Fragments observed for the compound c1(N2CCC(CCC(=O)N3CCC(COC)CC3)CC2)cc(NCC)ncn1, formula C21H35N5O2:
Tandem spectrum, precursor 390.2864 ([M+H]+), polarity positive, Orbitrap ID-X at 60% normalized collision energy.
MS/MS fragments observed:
261.1710 999 C14H21N4O+
98.0960 794 C6H12N+
151.0974 440 C7H11N4+
130.1222 363 C7H16NO+
202.1085 281
390.2861 207 C21H36N5O2+
243.1604 174 C14H19N4+
185.0708 137
139.0973 134 C6H11N4+
219.1351 111 C12H17N3O+
233.1396 108 C12H17N4O+
177.1130 87 C9H13N4+
57.0444 81
186.0786 71
165.1131 66 C8H13N4+
227.1172 58
